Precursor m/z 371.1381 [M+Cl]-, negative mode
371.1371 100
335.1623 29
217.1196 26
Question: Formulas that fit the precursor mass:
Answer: C16H30FO2PS (-0.3 ppm), C17H24N2O5 (+0.5 ppm), C15H26F2N2O2S (+1.2 ppm), C10H21F5N6O (-3.0 ppm), C18H20N6O (-3.5 ppm); 20 CHNOPSFCl formulas within 5 ppm
Question: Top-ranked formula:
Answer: C18H20N6O
Question: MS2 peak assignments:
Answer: 335.1623 C18H19N6O-; 217.1196 C10H13N6-
Question: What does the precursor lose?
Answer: ClH (hydrogen chloride) to 335.1623
Question: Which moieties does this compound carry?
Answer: amide; benzene ring; pyrazole; pyrimidine
Question: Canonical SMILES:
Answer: Cc1nc(NCCNC(=O)Cc2ccccc2)cc(-n2cccn2)n1
Question: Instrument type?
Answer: Orbitrap ID-X
Question: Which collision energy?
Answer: merged NCE 15/20/60
